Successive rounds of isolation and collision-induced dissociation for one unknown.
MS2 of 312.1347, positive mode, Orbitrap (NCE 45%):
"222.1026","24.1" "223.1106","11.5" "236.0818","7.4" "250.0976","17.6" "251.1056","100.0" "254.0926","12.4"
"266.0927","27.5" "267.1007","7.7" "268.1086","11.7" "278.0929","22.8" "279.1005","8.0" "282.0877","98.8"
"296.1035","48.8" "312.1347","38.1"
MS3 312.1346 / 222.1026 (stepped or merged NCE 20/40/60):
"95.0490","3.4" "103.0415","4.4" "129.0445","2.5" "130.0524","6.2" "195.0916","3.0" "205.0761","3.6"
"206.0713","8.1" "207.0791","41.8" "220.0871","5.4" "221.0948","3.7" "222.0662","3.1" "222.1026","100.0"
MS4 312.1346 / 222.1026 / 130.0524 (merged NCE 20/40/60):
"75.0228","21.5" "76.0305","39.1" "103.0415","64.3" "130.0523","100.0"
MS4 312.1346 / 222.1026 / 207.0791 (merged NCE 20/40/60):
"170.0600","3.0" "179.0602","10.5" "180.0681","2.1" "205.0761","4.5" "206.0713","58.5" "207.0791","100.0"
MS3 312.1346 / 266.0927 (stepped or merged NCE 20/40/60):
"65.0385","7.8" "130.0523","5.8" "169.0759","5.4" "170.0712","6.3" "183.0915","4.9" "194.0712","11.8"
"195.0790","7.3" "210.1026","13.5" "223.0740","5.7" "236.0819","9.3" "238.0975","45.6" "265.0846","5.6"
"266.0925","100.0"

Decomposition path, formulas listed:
C17H18N3O3+, minus C3H6O3 gives C14H12N3+, minus C6H6N gives C8H6N2+
C17H18N3O3+, minus C3H6O3 gives C14H12N3+, minus CH3 gives C13H9N3+
C17H18N3O3+, minus C2H6O gives C15H12N3O2+
Adduct	[M+H]+
Formula	C17H17N3O3
Name	3,4,5-trimethoxy-N-[(4E)-quinazolin-4(1H)-ylidene]aniline
Smiles	COc1cc(Nc2ncnc3ccccc23)cc(OC)c1OC
